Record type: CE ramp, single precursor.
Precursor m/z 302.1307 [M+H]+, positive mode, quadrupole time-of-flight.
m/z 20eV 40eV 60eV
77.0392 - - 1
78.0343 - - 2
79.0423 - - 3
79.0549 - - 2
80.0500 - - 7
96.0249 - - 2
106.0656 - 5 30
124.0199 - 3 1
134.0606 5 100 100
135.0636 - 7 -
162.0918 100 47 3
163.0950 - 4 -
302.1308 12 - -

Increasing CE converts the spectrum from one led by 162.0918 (C10H12NO+) to one led by 134.0606 (C8H8NO+).
Question: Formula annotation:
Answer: C16H16FN3O2
Question: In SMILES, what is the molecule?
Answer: O=C(NC1CCCOC1c1ccncc1)c1ccncc1F
